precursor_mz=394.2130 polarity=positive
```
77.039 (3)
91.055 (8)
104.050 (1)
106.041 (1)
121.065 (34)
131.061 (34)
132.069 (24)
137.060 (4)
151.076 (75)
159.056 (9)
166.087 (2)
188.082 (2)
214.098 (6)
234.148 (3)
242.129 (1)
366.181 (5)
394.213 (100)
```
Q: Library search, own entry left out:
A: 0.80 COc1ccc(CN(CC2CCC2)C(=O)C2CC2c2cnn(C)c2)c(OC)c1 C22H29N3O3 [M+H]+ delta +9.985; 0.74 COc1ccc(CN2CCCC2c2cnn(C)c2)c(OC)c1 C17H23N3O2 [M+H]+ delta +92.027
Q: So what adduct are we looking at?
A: [M+H]+
Q: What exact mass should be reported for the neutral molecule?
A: 393.2052
Q: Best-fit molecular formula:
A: C23H27N3O3
Q: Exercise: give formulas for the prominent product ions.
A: 159.056 C9H7N2O+, 151.076 C9H11O2+, 132.069 C8H8N2+, 131.061 C8H7N2+, 121.065 C8H9O+
Q: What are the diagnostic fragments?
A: 121.065 = methoxybenzyl; 91.055 = benzyl/tropylium; 77.039 = phenyl
Q: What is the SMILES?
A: COc1ccc(CN(CC2CCC2)C(=O)Cc2c[nH]c3ncccc23)c(OC)c1
Q: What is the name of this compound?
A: N-(cyclobutylmethyl)-N-[(2,4-dimethoxyphenyl)methyl]-2-{1H-pyrrolo[2,3-b]pyridin-3-yl}acetamide
Q: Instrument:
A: Bruker timsTOF Pro 2
Q: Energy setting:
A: 20/40/60 eV combined
Q: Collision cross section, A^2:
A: 203.3
